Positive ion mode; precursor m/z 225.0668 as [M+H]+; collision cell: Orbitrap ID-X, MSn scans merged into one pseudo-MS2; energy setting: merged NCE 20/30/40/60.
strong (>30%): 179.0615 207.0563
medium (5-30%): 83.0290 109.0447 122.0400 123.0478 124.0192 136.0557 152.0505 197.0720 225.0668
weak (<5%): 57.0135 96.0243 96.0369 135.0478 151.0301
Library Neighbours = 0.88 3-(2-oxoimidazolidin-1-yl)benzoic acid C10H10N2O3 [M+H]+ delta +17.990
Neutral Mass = 224.0597
Candidate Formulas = C10H9FN2O3 (-0.9 ppm), C6H8N8S (+1.2 ppm), C5H10ClFN6O (+2.9 ppm), C11H13O3P (-3.2 ppm), C12H13ClO2 (-3.9 ppm); 8 CHNOPSFCl formulas within 5 ppm
Formula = C10H9FN2O3
Fragments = 207.0563 C10H8FN2O2+, 197.0720 C9H10FN2O2+, 179.0615 C9H8FN2O+, 123.0478 C7H6FN+, 109.0447 C7H6F+
Smiles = O=C(O)c1cc(N2CCNC2=O)ccc1F
